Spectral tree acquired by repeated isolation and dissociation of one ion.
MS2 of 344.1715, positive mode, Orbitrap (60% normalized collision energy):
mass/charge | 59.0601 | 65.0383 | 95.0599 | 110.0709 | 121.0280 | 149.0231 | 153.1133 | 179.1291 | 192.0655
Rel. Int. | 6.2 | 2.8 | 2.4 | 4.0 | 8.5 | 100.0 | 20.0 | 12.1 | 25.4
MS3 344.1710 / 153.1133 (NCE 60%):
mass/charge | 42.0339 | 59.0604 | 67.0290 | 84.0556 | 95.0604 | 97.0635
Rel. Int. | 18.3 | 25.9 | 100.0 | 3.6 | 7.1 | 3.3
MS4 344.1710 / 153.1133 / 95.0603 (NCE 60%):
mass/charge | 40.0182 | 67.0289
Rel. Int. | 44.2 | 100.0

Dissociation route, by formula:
C17H22N5O3+, minus C10H9NO3 gives C7H13N4+, minus C2H6N2 gives C5H7N2+
{"adduct": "[M+H]+", "formula": "C17H21N5O3", "smiles": "c1(NCCNC(=O)c2ccc3c(c2)OCO3)cc(NCC)nc(C)n1"}
